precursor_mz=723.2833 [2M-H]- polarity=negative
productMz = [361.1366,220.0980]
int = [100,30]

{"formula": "C19H20F2N2O3", "fragments": "361.1366 C19H19F2N2O3-; 220.0980 C12H14NO3-", "smiles": "C1(C(C#C)NC(=O)C2CC(=O)N(c3ccc(F)c(F)c3)C2)CCOCC1", "instrument": "Bruker timsTOF Pro 2", "collision_energy": "20 eV", "ccs": "262.9"}
